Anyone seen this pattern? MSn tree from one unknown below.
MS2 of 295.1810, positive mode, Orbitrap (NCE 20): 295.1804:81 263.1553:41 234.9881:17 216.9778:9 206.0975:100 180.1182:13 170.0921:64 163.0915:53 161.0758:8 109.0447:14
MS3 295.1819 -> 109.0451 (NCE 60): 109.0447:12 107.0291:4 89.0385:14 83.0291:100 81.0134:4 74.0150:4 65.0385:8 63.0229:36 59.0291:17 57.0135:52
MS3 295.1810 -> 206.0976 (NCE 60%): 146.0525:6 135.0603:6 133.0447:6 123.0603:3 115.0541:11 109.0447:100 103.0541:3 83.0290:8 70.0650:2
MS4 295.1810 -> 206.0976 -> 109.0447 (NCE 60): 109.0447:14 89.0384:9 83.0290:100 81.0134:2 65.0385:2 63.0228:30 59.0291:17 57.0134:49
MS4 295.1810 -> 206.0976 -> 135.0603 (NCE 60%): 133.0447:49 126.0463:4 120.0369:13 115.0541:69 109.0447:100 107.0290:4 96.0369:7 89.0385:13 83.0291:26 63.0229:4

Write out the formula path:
C16H24FN2O2+ -(C9H18N2O2)-> C7H6F+
C16H24FN2O2+ -(C4H11NO)-> C12H13FNO+ -(C5H7NO)-> C7H6F+
C16H24FN2O2+ -(C4H11NO)-> C12H13FNO+ -(C3H5NO)-> C9H8F+
Question: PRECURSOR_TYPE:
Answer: [M+H]+
Question: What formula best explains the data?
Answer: C16H23FN2O2
Question: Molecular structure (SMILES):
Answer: C1CC(Cc2ccc(F)cc2)CN1C(=O)NC(C)COC
